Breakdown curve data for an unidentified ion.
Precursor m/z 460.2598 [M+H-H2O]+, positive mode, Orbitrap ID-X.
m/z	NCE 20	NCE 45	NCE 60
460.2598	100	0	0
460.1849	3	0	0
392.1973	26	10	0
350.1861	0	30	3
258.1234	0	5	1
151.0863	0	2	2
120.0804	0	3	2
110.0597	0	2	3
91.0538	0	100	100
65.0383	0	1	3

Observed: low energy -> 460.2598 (C28H34N3O3+) base peak; high energy -> 91.0538 (C7H7+) base peak.
1. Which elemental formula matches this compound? C28H35N3O4
2. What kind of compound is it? Benzenoids > Benzene and substituted derivatives > Benzoic acids and derivatives
3. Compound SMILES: COc1ccc(C(=O)N(C2CCCC2)C2(C(=O)NCc3ccccc3)CCN(C(C)=O)CC2)cc1
4. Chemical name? 1-ACETYL-N-BENZYL-4-(N-CYCLOPENTYL4-METHOXYBENZAMIDO)PIPERIDINE-4-CARBOXAMIDE
